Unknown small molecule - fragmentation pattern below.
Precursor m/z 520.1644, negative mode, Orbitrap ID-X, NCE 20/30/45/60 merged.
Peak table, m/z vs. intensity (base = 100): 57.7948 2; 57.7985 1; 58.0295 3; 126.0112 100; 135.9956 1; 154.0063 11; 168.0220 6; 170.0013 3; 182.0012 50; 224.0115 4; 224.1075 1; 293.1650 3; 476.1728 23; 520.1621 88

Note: [M-H]- assumed; M = 520.1644 + 1.0073 = 521.1717 Da.
Formula: C28H28ClN3O5, -0.1 ppm, RDBE 16 (one of 205 candidates at 5 ppm).
Explained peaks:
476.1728 C27H27ClN3O3-, loss of carbon dioxide (CO2)
182.0012 C8H5ClNO2-, loss of C20H22N2O3
168.0220 C8H7ClNO-, loss of C20H20N2O4
154.0063 C7H5ClNO-, loss of C21H22N2O4
126.0112 C6H5ClN-, loss of C22H22N2O5
The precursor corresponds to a C28H28ClN3O5 species with structure O=C(COCC(=O)N1CCN(C(c2ccccc2)c2ccccc2)CC1)Nc1ccc(Cl)cc1C(=O)O.
